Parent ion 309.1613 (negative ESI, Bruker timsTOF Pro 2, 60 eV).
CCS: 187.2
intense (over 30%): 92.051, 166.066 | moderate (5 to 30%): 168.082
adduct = [M-H]-
formula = C19H22N2O2
smiles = O=C(NCC1CCCOC1)c1ccccc1Nc1ccccc1
